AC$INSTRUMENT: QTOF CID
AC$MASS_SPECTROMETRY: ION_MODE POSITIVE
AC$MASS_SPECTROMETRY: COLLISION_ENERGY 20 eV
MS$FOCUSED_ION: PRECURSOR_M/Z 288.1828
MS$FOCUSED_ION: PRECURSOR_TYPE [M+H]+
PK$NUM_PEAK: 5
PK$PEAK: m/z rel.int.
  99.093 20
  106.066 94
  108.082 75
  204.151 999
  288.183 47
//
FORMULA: C15H21N5O
SMILES: Cc1noc(C2CN(Cc3cccnc3C)CCN2C)n1
